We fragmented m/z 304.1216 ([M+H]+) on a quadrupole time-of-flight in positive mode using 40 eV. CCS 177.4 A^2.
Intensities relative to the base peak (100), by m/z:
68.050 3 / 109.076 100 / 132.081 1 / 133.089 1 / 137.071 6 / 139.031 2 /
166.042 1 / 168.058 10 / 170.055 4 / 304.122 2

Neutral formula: C16H18ClN3O. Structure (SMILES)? Cc1n[nH]c(C)c1CC(=O)N1CCc2cccc(Cl)c2C1. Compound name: 1-(8-chloro-1,2,3,4-tetrahydroisoquinolin-2-yl)-2-(3,5-dimethyl-1H-pyrazol-4-yl)ethan-1-one.
